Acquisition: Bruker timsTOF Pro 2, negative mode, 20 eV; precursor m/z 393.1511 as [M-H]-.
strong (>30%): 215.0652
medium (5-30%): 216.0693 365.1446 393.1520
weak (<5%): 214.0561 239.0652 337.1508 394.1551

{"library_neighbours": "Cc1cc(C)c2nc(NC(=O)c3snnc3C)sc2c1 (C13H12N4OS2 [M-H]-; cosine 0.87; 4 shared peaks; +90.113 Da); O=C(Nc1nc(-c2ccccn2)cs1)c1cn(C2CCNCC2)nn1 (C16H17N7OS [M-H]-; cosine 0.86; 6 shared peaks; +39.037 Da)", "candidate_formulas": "C20H22N6OS (+2.0 ppm), C24H24ClFN2 (-7.2 ppm), C9H28ClFN10S2 (-7.3 ppm); 128 CHNOPSFCl formulas within 10 ppm", "formula": "C20H22N6OS", "groups": "amide, secondary amine, benzene ring, piperidine, thiazole", "smiles": "O=C(Nc1nc(-c2ccc3c(c2)CCC3)cs1)c1cn(C2CCNCC2)nn1"}
